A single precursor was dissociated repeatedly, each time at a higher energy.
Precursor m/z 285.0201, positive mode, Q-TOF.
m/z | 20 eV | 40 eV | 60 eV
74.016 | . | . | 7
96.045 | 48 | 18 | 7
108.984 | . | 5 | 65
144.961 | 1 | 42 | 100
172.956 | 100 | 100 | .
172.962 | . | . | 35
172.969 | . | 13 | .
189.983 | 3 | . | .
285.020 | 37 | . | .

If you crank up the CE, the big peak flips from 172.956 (C7H3Cl2O+) to 144.961 (C6H3Cl2+).
- How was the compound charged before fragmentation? [M+H]+
- Molecular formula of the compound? C12H10Cl2N2O2
- 2D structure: Cc1cnc(CNC(=O)c2cc(Cl)ccc2Cl)o1
